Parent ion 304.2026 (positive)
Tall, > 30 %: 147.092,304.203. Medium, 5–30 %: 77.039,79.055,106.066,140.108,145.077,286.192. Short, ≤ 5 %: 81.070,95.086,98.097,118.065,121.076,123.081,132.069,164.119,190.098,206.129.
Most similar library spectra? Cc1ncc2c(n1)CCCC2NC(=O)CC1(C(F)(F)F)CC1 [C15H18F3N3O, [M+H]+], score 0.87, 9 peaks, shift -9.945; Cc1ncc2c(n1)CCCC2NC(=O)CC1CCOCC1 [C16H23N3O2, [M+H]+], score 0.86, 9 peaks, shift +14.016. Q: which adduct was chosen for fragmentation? [M+H]+. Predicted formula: C17H25N3O2. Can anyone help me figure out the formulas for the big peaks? 286.192 C17H24N3O+; 147.092 C9H11N2+; 145.077 C9H9N2+; 140.108 C8H14NO+; 106.066 C7H8N+. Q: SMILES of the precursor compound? Cc1ncc2c(n1)CCCC2NC(=O)CC1(O)CCCCC1. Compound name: 2-(1-hydroxycyclohexyl)-N-(2-methyl-5,6,7,8-tetrahydroquinazolin-5-yl)acetamide. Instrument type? Bruker timsTOF Pro 2. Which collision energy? stepped 20/40/60 eV. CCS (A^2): 176.7.
